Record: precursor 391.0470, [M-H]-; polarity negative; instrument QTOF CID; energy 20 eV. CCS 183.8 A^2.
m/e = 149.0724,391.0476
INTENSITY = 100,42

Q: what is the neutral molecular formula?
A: C18H18BrFN2O2
Q: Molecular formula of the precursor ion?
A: C18H17BrFN2O2-
Q: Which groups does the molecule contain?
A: amide; benzene ring; pyridine; aryl fluoride; aryl bromide
Q: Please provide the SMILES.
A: c1c[nH]c(=O)c2c1CCCN2C(=O)CC(C)c1ccc(F)c(Br)c1
